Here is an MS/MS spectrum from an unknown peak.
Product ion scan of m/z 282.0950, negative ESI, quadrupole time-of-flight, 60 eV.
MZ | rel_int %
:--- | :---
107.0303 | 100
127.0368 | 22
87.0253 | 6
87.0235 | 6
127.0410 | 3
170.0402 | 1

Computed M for [M-H]-: 282.0950 + 1.0073 = 283.1023
formula_candidates=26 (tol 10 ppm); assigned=C14H15F2NO3; error=+1.0 ppm; rdbe=7
My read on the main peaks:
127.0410 C6H7O3-, loss of C8H7F2N
127.0368 C7H5F2-, loss of C7H9NO3
107.0303 C7H4F-, loss of C7H10FNO3
87.0235 C7H3-, loss of C7H11F2NO3
Annotated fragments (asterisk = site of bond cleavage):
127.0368 *c1ccc(C(F)F)cc1
The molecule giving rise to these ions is O=C(NC1CCCC1C(=O)O)c1ccc(C(F)F)cc1 (C14H15F2NO3).
